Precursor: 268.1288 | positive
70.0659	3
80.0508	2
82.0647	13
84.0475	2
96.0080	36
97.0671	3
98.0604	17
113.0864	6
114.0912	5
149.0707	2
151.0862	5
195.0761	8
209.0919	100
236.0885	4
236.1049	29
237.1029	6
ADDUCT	[M+H]+
NEUTRAL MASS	267.1219
CANDIDATE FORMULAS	C12H17N3O4 (-1.4 ppm), C11H20F2NO2P (+5.8 ppm), C13H13N7 (-6.4 ppm), C10H22NO5P (-7.6 ppm), C10H16F3N3O2 (+7.7 ppm); 16 CHNOPSFCl formulas within 10 ppm
FORMULA	C12H17N3O4
RDBE	6
SMILES	CNC(=O)C1(COC)CCCN1C(=O)c1ccon1
INSTRUMENT	Bruker timsTOF Pro 2
COLLISION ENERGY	stepped 20/40/60 eV
CCS	154.1
